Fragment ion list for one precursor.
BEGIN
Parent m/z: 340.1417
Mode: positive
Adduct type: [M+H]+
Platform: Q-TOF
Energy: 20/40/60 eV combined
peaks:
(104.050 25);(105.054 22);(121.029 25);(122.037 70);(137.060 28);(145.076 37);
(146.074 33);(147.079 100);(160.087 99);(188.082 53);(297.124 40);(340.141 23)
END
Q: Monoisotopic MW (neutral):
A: 339.1331
Q: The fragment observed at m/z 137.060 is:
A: C8H9O2+
Q: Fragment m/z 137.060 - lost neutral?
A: C9H9N5O
Q: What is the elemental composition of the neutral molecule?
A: C17H17N5O3
Q: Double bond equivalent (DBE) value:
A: 12
Q: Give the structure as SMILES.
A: COc1ccccc1OCC(=O)Nc1cccc(-n2nnnc2C)c1
